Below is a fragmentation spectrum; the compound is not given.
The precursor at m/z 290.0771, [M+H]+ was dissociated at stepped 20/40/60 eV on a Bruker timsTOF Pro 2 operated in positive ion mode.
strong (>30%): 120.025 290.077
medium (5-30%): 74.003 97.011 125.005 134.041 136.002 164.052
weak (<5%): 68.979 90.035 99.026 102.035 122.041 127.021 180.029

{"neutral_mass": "289.0697", "precursor_ion": "C11H14F2N3O2S+", "fragments": "164.052 C6H8F2NO2+; 134.041 C5H6F2NO+; 120.025 C4H4F2NO+", "formula": "C11H13F2N3O2S", "rdbe": "6", "groups": "amide", "smiles": "O=C(c1snnc1C1CC1)N1CCOCC(F)(F)C1"}
